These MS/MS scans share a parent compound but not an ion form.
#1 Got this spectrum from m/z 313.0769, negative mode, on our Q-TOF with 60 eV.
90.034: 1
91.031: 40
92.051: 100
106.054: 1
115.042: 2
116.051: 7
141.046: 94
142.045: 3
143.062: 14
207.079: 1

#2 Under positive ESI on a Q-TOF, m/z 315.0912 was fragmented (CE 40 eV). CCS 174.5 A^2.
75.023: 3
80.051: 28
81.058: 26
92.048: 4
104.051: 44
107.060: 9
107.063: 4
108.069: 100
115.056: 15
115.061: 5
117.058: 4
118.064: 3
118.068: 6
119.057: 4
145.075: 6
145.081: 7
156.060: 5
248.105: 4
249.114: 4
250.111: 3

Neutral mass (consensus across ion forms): 314.0842 from 313.0769 as [M-H]-; 314.0839 from 315.0912 as [M+H]+
formula	C15H14N4O2S
fragments	from the [M-H]- precursor, 143.062 C9H7N2-; 141.046 C9H5N2-; 92.051 C6H6N-; 91.031 C5H3N2-
smiles	Cc1cccc(NS(=O)(=O)c2cnn(-c3ccccc3)c2)n1
name	N-(6-methylpyridin-2-yl)-1-phenyl-1H-pyrazole-4-sulfonamide
